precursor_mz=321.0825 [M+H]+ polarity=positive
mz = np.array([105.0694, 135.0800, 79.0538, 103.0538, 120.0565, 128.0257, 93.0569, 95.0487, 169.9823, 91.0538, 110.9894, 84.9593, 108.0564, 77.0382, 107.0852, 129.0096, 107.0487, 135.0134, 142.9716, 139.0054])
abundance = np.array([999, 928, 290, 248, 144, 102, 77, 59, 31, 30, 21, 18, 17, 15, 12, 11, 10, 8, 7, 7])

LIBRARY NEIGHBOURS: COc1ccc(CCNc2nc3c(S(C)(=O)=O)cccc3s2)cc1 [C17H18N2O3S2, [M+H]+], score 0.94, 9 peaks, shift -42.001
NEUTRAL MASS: 320.0750
CANDIDATE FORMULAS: C16H17ClN2OS (+0.7 ppm), C9H16F3N2O5P (+1.0 ppm), C14H16N4OS2 (-4.2 ppm), C12H15F2N2O4P (+4.6 ppm); 37 CHNOPSFCl formulas within 5 ppm
FORMULA: C16H17ClN2OS
FRAGMENTS: 169.9823 C7H5ClNS+, 135.0800 C9H11O+, 128.0257 C6H7ClN+, 105.0694 C8H9+, 103.0538 C8H7+, 95.0487 C6H7O+, 93.0569 C6H7N+, 79.0538 C6H7+
DIAGNOSTIC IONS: 91.0538 = benzyl/tropylium
SMILES: N(C(=S)NCCc1ccc(OC)cc1)c1cccc(Cl)c1
INSTRUMENT: Orbitrap ID-X
COLLISION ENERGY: NCE 60%
